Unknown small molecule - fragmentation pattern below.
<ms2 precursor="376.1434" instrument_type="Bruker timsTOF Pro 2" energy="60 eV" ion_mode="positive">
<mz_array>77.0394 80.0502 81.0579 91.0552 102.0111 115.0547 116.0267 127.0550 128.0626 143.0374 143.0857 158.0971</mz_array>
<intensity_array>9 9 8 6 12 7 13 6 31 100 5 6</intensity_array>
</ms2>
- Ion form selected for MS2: [M+H]+
- Give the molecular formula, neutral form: C19H22ClN3O3
- Give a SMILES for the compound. Cc1nn(CC(=O)N2CCC(C(=O)O)(c3ccccc3)CC2)c(C)c1Cl
